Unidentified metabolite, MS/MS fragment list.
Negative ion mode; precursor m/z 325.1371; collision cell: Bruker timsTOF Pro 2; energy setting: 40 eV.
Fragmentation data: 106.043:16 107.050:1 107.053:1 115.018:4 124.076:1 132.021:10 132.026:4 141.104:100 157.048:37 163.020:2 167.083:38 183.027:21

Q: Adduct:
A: [M-H]-
Q: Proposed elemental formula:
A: C16H20F2N2O3
Q: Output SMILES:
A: NC(=O)C1(NC(=O)Cc2ccc(OC(F)F)cc2)CCCCC1
Q: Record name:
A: 1-{2-[4-(difluoromethoxy)phenyl]acetamido}cyclohexane-1-carboxamide
